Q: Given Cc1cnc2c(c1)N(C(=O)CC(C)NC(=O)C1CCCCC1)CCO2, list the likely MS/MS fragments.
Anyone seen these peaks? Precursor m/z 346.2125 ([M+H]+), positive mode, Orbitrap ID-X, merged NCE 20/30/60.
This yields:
- 30-100%: 151.0864
- 5-30%: 219.1128, 196.1331, 154.1225, 83.0853, 69.0332, 55.0540, 44.0494
